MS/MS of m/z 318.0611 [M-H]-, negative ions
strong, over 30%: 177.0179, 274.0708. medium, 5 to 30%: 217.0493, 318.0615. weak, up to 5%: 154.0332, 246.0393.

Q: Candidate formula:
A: C16H14FNO3S
Q: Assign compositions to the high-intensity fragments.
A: 274.0708 C15H13FNOS-; 177.0179 C10H6FS-; 154.0332 C7H8NOS-
Q: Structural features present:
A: carboxylic acid, amide, benzene ring, pyrrolidine, thiophene, aryl fluoride
Q: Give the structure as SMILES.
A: O=C(O)C1CCCN1C(=O)c1ccc(-c2cccc(F)c2)s1
Q: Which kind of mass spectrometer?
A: Bruker timsTOF Pro 2
Q: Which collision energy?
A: stepped 20/40/60 eV
Q: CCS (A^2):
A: 178.3
